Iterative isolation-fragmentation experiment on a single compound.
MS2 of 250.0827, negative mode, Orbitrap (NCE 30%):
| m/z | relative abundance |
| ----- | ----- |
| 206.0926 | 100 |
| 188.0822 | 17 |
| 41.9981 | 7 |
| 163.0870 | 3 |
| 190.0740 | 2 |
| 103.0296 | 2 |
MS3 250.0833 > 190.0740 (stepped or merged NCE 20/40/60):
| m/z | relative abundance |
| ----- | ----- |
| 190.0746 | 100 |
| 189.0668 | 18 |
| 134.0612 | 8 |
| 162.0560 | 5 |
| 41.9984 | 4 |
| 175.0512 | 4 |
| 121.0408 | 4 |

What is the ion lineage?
C11H12N3O4- -(CH2NO2)-> C10H10N2O2-
Which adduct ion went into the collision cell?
[M-H]-
Q: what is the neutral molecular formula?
C11H13N3O4
SMILES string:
CC(C)(NC(=O)c1ccc(C(=O)O)cn1)C(N)=O
